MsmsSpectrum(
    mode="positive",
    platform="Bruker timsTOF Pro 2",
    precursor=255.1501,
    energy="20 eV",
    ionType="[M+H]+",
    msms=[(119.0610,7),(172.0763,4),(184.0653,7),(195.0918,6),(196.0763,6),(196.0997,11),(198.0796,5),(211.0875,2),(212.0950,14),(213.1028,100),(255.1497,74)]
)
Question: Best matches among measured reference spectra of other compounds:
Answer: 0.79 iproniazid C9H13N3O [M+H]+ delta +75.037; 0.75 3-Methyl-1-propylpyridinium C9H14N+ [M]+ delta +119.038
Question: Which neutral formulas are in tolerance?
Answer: C16H18N2O (+3.6 ppm), C15H23ClO (-3.6 ppm), C10H20F2N2O3 (-5.4 ppm), C11H18F4N2 (+8.7 ppm); 14 CHNOPSFCl formulas within 10 ppm
Question: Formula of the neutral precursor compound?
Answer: C16H18N2O
Question: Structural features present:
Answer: benzene ring
Question: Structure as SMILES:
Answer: n1ccnc(C(C)=Cc2ccc(OC(C)C)cc2)c1
